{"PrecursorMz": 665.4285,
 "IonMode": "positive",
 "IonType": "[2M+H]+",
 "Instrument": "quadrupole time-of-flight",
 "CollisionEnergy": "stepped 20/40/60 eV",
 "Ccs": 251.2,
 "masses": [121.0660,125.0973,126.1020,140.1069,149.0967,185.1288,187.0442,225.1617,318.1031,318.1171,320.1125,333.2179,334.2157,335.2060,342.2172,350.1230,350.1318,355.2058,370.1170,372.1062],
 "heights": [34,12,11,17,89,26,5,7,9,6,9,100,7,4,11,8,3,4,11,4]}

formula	C19H28N2O3
precursor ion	C38H57N4O6+
fragments	333.2179 C19H29N2O3+, 185.1288 C9H17N2O2+, 149.0967 C10H13O+, 140.1069 C8H14NO+, 121.0660 C8H9O+
smiles	CCC(NC(=O)NC1C2CCOC2C1(C)C)c1ccccc1OC
